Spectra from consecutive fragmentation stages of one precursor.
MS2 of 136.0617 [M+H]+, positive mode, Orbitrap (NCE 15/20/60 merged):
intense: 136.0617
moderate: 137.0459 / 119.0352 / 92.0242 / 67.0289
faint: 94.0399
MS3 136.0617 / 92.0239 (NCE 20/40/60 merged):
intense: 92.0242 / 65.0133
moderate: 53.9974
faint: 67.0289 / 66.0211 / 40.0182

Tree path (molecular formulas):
C5H6N5+, minus CH4N2 gives C4H2N3+
Formula: C5H5N5
Class: Organoheterocyclic compounds > Imidazopyrimidines > Purines and purine derivatives
Name: adenine
Smiles: Nc1ncnc2nc[nH]c12
